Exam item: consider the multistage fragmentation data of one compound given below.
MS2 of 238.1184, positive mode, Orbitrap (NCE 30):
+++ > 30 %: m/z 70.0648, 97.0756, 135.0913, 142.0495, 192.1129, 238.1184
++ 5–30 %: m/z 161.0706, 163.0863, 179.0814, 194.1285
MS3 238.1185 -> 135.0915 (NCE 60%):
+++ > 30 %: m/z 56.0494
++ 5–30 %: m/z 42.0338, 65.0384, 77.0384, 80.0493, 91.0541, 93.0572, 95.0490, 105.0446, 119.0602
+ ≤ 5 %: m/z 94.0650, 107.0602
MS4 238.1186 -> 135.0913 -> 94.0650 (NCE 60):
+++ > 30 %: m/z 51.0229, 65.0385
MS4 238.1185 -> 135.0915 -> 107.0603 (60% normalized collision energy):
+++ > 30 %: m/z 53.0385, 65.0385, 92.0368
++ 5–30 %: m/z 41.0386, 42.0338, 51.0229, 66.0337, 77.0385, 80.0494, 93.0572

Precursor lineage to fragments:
C11H16N3O3+ -(C3H5NO3)-> C8H11N2+ -(C2H3N)-> C6H8N+
C11H16N3O3+ -(C3H5NO3)-> C8H11N2+ -(C2H4)-> C6H7N2+
1. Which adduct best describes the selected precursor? [M+H]+
2. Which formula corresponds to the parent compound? C11H15N3O3
3. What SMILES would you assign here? Cc1c(C2C(C(=O)O)CC(=O)N2C)cnn1C
